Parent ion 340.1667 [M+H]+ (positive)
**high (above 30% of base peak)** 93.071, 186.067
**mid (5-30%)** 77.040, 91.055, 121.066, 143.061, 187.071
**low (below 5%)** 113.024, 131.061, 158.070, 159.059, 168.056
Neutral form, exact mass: 339.1583. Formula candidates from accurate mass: C18H26ClNO3 (-2.1 ppm), C19H21N3O3 (+3.3 ppm), C9H19F6N7 (-3.5 ppm), C11H26ClN7OS (-4.1 ppm), C14H27FNO5P (-4.9 ppm); 44 CHNOPSFCl formulas within 10 ppm. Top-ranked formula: C19H21N3O3. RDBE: 11. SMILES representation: COC(=O)C1(C(=O)Nc2cnn(-c3ccccc3)c2)CC2(CCC2)C1. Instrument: Bruker timsTOF Pro 2. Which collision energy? 40 eV. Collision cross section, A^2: 190.7.
